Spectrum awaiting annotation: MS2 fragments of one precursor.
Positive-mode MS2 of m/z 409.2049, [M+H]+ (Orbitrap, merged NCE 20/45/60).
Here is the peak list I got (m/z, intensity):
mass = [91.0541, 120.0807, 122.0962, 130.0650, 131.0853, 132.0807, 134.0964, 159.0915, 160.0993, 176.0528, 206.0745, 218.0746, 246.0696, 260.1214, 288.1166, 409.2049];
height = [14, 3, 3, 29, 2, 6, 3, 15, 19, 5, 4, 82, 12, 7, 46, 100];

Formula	C23H28N4OS
Smiles	CCCn1c(CCc2ccccc2)nnc1SCC(=O)Nc1c(C)cccc1C
